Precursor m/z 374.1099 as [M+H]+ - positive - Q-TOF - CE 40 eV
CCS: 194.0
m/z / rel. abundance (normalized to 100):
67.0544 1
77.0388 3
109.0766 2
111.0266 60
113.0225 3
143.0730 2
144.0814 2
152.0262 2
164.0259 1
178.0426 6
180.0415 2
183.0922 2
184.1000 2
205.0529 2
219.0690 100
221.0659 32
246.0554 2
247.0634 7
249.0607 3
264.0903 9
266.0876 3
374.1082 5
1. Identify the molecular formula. C19H20ClN3OS
2. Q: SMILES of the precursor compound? Cc1nn(-c2ccc(Cl)cc2)c(C)c1CC(=O)NCCc1cccs1
3. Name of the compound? 2-[1-(4-chlorophenyl)-3,5-dimethyl-1H-pyrazol-4-yl]-N-[2-(thiophen-2-yl)ethyl]acetamide
